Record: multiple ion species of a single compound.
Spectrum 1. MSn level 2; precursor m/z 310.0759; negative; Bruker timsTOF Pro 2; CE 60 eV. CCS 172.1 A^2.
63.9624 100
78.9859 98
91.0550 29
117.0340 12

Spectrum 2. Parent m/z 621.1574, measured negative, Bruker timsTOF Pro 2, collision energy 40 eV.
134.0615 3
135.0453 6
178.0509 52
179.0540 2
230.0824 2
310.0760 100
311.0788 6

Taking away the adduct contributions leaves 311.0832 from 310.0759 as [M-H]-, 311.0823 from 621.1574 as [2M-H]-.
formula: C14H17NO5S
fragments: from the [2M-H]- precursor, 310.0760 C14H16NO5S-, 178.0509 C9H8NO3-, 135.0453 C8H7O2-, 134.0615 C8H8NO-
smiles: S1(=O)(=O)CCC(C)(NC(=O)Cc2cccc(C(=O)O)c2)C1
